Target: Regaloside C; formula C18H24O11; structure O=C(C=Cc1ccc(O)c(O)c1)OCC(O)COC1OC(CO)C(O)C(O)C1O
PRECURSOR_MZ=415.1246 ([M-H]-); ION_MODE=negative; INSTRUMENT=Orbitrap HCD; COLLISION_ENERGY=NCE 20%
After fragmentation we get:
{44.998 : 9%; 135.044 : 8%; 161.024 : 8%; 179.034 : 7%; 415.125 : 100%}
